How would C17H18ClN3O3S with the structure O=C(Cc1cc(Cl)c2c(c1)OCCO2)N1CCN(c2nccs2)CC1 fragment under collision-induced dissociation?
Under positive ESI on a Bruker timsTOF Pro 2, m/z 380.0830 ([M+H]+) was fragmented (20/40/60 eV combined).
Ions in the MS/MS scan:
# tall (> 30 %)
380.084 [C17H19ClN3O3S+],170.075 [C7H12N3S+],183.021 [C9H8ClO2+],127.033 [C5H7N2S+]
# medium (5–30 %)
157.006 [C7H6ClO2+],155.027,91.055 [C7H7+],165.011 [C9H6ClO+]
Ion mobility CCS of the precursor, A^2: 177.0
